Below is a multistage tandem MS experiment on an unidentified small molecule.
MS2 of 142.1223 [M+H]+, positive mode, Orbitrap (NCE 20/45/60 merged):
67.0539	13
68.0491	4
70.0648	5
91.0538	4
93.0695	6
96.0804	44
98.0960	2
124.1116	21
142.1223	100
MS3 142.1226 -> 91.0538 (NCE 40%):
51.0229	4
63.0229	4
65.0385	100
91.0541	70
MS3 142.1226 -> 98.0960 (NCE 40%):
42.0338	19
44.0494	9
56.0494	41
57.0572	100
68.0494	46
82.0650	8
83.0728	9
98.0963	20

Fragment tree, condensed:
C8H16NO+ -(CH9NO)-> C7H7+
C8H16NO+ -(C2H4O)-> C6H12N+
Q: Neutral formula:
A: C8H15NO
Q: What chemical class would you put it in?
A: Alkaloids and derivatives > Tropane alkaloids
Q: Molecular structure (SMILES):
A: CN1C2CCC1CC(O)C2
Q: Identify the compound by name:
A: Tropine
